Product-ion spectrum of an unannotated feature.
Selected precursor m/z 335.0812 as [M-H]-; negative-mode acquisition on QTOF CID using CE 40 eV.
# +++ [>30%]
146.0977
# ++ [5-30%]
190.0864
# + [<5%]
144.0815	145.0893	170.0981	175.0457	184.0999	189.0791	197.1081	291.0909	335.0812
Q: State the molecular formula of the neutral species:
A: C14H16N4O4S
Q: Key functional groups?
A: carboxylic acid, aniline nitrogen, sulfonamide, benzene ring
Q: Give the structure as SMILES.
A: n1cc(S(=O)(=O)Nc2cc3c(cc2C(=O)O)CCCC3)n(C)n1
Q: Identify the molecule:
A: 3-(1-methyl-1H-1,2,3-triazole-5-sulfonamido)-5,6,7,8-tetrahydronaphthalene-2-carboxylic acid
